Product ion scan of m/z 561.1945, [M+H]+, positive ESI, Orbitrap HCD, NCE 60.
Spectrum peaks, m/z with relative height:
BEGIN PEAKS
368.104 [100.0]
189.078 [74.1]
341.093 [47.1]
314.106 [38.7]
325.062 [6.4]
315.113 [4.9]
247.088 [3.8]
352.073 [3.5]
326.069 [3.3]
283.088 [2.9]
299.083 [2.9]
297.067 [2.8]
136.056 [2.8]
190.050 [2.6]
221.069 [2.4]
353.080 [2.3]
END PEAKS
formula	C30H26F2N4O5
smiles	CCOc1cn(-c2ccc(F)cc2C)nc1C(=O)Nc1ccc(Oc2ccnc3cc(OC)c(OC)cc23)c(F)c1
